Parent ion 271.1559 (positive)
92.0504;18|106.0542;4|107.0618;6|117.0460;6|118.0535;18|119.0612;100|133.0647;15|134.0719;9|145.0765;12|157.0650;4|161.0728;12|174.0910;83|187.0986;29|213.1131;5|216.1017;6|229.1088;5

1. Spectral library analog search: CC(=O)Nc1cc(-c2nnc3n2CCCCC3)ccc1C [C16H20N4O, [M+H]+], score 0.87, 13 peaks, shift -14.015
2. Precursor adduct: [M+H]+
3. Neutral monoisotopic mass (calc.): 270.1481
4. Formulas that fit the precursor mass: C7H20ClFN8 (+1.0 ppm), C15H18N4O (+2.1 ppm), C14H22O5 (+7.0 ppm), C8H15FN10 (+7.8 ppm); 15 CHNOPSFCl formulas within 10 ppm
5. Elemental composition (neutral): C15H18N4O
6. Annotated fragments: 187.0986 C10H11N4+; 119.0612 C7H7N2+; 118.0535 C7H6N2+
7. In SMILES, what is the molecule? CC(=O)Nc1cccc(-c2nnc3n2CCCCC3)c1
8. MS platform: Bruker timsTOF Pro 2
9. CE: 60 eV
10. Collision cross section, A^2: 237.3
